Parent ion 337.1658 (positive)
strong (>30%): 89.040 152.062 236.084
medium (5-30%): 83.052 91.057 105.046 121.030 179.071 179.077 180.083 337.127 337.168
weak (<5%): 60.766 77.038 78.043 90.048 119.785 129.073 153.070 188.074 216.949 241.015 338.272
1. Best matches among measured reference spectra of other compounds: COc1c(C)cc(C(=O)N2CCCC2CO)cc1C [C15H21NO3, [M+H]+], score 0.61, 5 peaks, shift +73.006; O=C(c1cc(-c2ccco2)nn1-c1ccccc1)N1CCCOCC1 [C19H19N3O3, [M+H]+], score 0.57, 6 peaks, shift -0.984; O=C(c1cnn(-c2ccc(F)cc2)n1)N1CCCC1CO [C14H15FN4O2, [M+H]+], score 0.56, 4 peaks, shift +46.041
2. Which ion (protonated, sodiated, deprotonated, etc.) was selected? [M+H]+
3. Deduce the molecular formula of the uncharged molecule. C19H20N4O2
4. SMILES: C1(NC(=O)c2ccc(Cn3nnc4ccccc43)cc2)CCOCC1
5. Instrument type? Bruker timsTOF Pro 2
6. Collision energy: stepped 20/40/60 eV
7. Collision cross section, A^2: 191.7
